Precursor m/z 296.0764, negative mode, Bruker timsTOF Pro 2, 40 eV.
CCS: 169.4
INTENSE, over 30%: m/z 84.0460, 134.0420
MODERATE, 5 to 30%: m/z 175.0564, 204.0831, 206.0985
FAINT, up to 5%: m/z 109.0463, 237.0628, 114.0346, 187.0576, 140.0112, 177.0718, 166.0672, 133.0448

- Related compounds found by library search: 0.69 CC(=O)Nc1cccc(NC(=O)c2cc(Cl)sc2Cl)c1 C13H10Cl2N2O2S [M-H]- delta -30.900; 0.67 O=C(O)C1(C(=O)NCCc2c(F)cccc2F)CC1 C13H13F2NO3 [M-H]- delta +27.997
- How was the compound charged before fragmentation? [M-H]-
- State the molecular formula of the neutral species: C14H16FNO3S
- Assign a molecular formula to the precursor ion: C14H15FNO3S-
- Main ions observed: 206.0985 C12H13FNO-, 204.0831 C12H11FNO-, 175.0564 C11H8FO-, 134.0420 C8H5FN-, 109.0463 C7H6F-, 84.0460 C4H6NO-
- In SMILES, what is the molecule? CSCc1cc(F)ccc1CNC(=O)C1(C(=O)O)CC1
